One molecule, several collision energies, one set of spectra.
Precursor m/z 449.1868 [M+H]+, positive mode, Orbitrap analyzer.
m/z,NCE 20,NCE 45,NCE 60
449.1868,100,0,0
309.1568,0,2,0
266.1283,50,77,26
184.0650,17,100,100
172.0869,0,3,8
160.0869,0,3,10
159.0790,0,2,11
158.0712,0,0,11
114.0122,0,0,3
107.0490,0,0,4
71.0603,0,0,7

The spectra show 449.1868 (C22H25N8OS+) as the strongest signal at low energy, with 184.0650 (C6H10N5S+) taking its place at high energy.
Q: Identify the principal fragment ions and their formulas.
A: 266.1283 C16H16N3O+, 184.0650 C6H10N5S+, 160.0869 C9H10N3+, 159.0790 C9H9N3+, 158.0712 C9H8N3+
Q: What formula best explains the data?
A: C22H24N8OS
Q: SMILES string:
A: CN(C)c1nc(N)nc(CSc2nnc(CCc3ccccc3O)n2-c2ccccc2)n1
